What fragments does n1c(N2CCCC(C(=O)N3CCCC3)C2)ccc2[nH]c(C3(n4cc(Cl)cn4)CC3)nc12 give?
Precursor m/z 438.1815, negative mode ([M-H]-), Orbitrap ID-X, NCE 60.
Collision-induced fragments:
BIG PEAKS (>30%): 100.991 [C3H2ClN2-]. MID-SIZE PEAKS (5-30%): 171.067 [C9H7N4-]. SMALL PEAKS (<5%): 65.014 [C3HN2-]; 170.059 [C9H6N4-]; 183.067 [C10H7N4-]; 184.075 [C10H8N4-]; 265.108 [C15H13N4O-]; 285.065 [C13H10ClN6-].
